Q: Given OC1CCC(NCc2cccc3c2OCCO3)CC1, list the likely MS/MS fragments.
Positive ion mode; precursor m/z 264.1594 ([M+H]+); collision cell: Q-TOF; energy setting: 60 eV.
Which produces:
77.0392 100
91.0549 31
93.0705 10
103.0551 29
105.0345 54
123.0450 12
131.0502 8
149.0609 49
